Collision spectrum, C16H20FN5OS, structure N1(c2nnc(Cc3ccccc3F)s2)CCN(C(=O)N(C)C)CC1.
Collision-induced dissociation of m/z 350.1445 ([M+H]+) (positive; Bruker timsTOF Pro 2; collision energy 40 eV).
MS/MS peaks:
72.0447 96 C3H6NO+
109.0456 79 C7H6F+
193.0231 24 C9H6FN2S+
236.0656 35 C11H11FN3S+
262.0814 24 C13H13FN3S+
263.0780 16 C12H12FN4S+
305.0873 100 C14H14FN4OS+
Ion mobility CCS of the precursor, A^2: 179.7
